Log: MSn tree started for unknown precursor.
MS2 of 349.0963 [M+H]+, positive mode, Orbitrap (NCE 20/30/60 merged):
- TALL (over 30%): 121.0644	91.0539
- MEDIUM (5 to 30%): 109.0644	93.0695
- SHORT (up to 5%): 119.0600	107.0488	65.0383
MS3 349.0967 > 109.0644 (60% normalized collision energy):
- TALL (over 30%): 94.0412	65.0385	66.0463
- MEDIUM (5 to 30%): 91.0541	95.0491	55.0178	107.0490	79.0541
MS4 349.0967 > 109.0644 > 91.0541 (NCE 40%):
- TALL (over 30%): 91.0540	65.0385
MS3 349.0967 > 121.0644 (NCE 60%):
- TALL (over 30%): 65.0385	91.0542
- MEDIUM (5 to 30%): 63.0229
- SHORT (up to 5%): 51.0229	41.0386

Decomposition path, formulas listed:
C15H17N4O4S+ -(C8H8N4O3S)-> C7H9O+ -(H2O)-> C7H7+
C15H17N4O4S+ -(C7H8N4O3S)-> C8H9O+
Give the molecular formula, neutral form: C15H16N4O4S
Best-matching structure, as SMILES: O(C)c1ccccc1Cn1cnc2c(c(S(C)(=O)=O)nn2C)c1=O
